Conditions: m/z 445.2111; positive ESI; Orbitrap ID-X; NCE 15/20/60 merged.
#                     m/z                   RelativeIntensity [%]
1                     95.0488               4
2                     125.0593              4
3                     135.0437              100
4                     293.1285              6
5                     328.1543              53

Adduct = [M+H]+
Formula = C27H28N2O4
Diagnostic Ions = 135.0437 = methylenedioxybenzyl or methoxybenzoyl
Rdbe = 15
Smiles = C(=O)(NCC(c1ccc(OCC)c(OC)c1)c1c[nH]c2ccccc12)c1ccc(OC)cc1
